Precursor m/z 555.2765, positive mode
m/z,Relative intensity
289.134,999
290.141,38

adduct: [2M+Na]+
formula: C14H19FN2O2
precursor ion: C28H38F2N4NaO4+
instrument: Bruker timsTOF Pro 2
collision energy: 40 eV
ccs: 223.4
